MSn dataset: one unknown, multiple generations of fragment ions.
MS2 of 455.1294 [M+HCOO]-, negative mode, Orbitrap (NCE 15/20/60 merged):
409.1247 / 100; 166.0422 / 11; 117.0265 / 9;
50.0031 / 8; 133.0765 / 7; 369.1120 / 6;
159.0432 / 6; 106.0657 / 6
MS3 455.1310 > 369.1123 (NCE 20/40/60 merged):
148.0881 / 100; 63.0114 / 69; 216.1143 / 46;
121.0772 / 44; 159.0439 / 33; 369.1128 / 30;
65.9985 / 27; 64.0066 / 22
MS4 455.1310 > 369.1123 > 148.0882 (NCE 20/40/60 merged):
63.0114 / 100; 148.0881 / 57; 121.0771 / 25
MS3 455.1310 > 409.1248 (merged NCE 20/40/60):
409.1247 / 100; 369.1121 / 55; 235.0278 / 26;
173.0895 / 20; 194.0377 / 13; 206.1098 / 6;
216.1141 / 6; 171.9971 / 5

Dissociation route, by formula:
C20H22ClF2N4O4- -(CH4F2O2)-> C19H18ClN4O2- -(C11H8ClNO2)-> C8H10N3-
C20H22ClF2N4O4- -(CH2O2)-> C19H20ClF2N4O2-
formula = C19H21ClF2N4O2
smiles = CC(C)Cn1ncc(C(=O)NC2CCN(c3ccc(Cl)cc3)C2=O)c1C(F)F
